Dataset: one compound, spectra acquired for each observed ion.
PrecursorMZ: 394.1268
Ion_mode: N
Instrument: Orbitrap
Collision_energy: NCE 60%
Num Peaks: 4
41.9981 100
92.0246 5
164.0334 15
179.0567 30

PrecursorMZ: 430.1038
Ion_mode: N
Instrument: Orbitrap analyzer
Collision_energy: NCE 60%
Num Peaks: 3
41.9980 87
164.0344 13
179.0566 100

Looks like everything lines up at 395.1341 from 394.1268 as [M-H]-, 395.1344 from 430.1038 as [M+Cl]- neutral.
formula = C18H17N7O4
fragments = from the [M+Cl]- precursor, 179.0566 C7H7N4O2-, 41.9980 CNO-
smiles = Cn1ccnc1C1(CNC(=O)c2ccc(-n3cc[nH]c3=O)cc2)NC(=O)NC1=O
